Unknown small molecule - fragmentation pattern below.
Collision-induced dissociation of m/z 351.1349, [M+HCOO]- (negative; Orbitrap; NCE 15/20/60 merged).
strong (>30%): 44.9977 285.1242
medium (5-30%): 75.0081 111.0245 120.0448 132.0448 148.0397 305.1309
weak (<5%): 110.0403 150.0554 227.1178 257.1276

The [M+HCOO]- assignment implies a neutral mass of 351.1349 - 44.9982 = 306.1367 Da.
Formula: C16H19FN2O3, -4.2 ppm, RDBE 8 (one of 17 candidates at 5 ppm).
Assigned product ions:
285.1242 C16H17N2O3-, loss of CH3FO2
227.1178 C14H15N2O-, loss of C3H5FO4
150.0554 C8H8NO2-, loss of C9H12FNO3
148.0397 C8H6NO2-, loss of C9H14FNO3
132.0448 C8H6NO-, loss of C9H14FNO4
120.0448 C7H6NO-, loss of C10H14FNO4
Putative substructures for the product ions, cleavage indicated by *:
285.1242 *c1ccccc1OCC(=O)NCCC(O)c1cccn1C
150.0554 *NC(=O)COc1ccccc1*
148.0397 *NC(=O)COc1ccccc1*
120.0448 *CCC(O)c1cccn1*
Our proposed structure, N(CCC(O)c1cccn1C)C(=O)COc1ccccc1F, matches the formula C16H19FN2O3.
